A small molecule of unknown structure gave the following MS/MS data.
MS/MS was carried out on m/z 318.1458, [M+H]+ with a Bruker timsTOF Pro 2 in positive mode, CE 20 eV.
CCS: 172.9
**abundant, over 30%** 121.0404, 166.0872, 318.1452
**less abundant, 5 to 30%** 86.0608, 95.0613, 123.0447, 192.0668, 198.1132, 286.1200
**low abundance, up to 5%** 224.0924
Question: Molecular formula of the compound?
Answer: C16H19N3O4
Question: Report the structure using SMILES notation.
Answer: C1(c2ccc(COC)o2)COCCN1C(=O)Nc1ccncc1
